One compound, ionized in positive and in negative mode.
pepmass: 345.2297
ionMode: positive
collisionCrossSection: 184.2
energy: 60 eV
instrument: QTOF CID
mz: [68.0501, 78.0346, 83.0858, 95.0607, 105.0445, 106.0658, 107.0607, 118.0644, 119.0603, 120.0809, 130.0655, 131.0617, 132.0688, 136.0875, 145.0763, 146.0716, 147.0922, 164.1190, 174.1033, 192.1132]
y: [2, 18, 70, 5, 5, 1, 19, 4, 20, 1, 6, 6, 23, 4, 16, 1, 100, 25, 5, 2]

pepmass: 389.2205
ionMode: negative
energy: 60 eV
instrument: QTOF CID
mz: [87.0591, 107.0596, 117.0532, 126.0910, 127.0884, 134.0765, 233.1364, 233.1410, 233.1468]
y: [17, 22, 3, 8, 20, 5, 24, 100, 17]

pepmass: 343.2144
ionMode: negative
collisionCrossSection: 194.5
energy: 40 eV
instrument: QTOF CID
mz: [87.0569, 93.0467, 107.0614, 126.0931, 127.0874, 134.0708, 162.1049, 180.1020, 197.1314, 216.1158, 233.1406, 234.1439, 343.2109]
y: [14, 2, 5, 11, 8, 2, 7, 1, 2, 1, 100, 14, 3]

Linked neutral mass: 344.2224 from 345.2297 as [M+H]+; 344.2223 from 389.2205 as [M+HCOO]-; 344.2217 from 343.2144 as [M-H]-
- what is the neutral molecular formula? C19H28N4O2
- For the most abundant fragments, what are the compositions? from the [M-H]- precursor, 233.1406 C12H17N4O-, 162.1049 C9H12N3-, 127.0874 C6H11N2O-, 126.0931 C7H12NO-, 87.0569 C3H7N2O-
- State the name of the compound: 2-(cyclohexylformamido)-N-[1-(pyridin-2-yl)pyrrolidin-3-yl]propanamide
- Structure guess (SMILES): CC(NC(=O)C1CCCCC1)C(=O)NC1CCN(c2ccccn2)C1
